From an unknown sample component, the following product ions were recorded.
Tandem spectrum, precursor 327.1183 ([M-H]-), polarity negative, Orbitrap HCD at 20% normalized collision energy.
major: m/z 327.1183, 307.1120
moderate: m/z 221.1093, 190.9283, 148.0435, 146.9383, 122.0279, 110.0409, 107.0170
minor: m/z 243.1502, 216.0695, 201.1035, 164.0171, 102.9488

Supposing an [M-H]- ion, M works out to 327.1183 + 1.0073 = 328.1256 Da.
Elemental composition C15H21FN2O3S (-0.4 ppm, RDBE 6), picked from 29 formulas within 5 ppm.
Consistent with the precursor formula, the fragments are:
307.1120 C15H19N2O3S-, loss of hydrogen fluoride (FH)
221.1093 C12H14FN2O-, loss of C3H6O2S
148.0435 C5H10NO2S-, loss of C10H10FNO
122.0279 C3H8NO2S-, loss of C12H12FNO
110.0409 C6H5FN-, loss of C9H15NO3S
107.0170 C3H7O2S-, loss of C12H13FN2O
Output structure CCCS(=O)(=O)N1CCC(C(=O)Nc2ccccc2F)CC1, formula C15H21FN2O3S.
